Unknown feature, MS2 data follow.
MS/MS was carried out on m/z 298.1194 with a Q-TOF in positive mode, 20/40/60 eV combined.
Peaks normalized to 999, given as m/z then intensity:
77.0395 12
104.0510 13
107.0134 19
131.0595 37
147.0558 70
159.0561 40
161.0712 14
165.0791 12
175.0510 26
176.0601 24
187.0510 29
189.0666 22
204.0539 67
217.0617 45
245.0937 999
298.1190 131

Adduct [M+H]+ -> M = 298.1194 - 1.0073 = 297.1121 Da
Candidates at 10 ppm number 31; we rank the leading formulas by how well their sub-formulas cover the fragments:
C9H15N9OS +0.3 ppm, 100%
C16H15N3O3 +2.6 ppm, 100%
C14H20NO4P -2.9 ppm, 100%
Equal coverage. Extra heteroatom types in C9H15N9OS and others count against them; C16H15N3O3 stands (+2.6 ppm, RDBE 11).
Main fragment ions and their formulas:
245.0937 C13H13N2O3+, loss of C3H3N
217.0617 C11H9N2O3+, loss of C5H7N
159.0561 C9H7N2O+, loss of C7H9NO2
Annotation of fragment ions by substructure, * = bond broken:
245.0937 *n1nc(-c2ccc3c(c2)OCCCO3)ccc1=O
Annotation: N#CCCn1nc(-c2ccc3c(c2)OCCCO3)ccc1=O, C16H15N3O3
